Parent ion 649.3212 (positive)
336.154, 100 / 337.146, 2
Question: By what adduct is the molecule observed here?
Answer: [2M+Na]+
Question: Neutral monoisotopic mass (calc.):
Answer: 313.1651
Question: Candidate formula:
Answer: C15H19N7O
Question: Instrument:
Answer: Bruker timsTOF Pro 2
Question: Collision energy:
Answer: 20 eV
Question: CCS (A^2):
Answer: 275.6
